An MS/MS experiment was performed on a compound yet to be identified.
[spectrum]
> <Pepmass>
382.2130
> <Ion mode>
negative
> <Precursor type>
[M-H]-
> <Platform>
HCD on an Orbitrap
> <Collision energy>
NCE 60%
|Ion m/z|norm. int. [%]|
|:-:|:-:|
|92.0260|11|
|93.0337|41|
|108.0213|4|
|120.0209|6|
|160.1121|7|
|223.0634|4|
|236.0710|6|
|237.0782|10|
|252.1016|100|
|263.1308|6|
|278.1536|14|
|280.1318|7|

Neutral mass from [M-H]-: 382.2130 + 1.0073 = 383.2203 Da.
Even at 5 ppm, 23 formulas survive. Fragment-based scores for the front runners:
C12H27F2N9O3 -0.6 ppm, 89%
C17H30ClN7O +0.6 ppm, 97%
C22H29N3O3 -1.6 ppm, 100%
C13H31FN7O3P -1.9 ppm, 87%
C15H26FN9O2 +2.4 ppm, 97%
Fragment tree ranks C22H29N3O3 first (-1.6 ppm, RDBE 10).
Assigned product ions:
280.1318 C18H18NO2-, loss of C4H10N2O
278.1536 C19H20NO-, loss of C3H8N2O2
263.1308 C18H17NO-, loss of C4H11N2O2
252.1016 C16H14NO2-, loss of C6H14N2O
160.1121 C11H14N-, loss of C11H14N2O3
93.0337 C6H5O-, loss of C16H23N3O2
Observed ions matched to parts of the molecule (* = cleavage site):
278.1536 *c1ccc(C(=O)Nc2c(C(C)C)cccc2C(C)C)cc1
93.0337 *Oc1ccc(*)cc1
Compound: CC(Oc1ccc(C(=O)Nc2c(C(C)C)cccc2C(C)C)cc1)C(=O)NN; Formula: C22H29N3O3
